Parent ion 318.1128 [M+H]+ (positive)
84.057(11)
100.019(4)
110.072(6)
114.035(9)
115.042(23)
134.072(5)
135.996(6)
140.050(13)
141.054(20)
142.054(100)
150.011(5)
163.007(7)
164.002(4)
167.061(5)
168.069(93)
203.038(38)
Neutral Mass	317.1043
Formula	C15H16ClN5O
Rdbe	10
Groups	methoxy, aniline nitrogen, nitrile, benzene ring, pyrrolidine, aryl chloride
Smiles	COC1CC(c2nc(C)n[nH]2)N(c2ccc(C#N)c(Cl)c2)C1
Instrument	Bruker timsTOF Pro 2
Collision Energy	60 eV
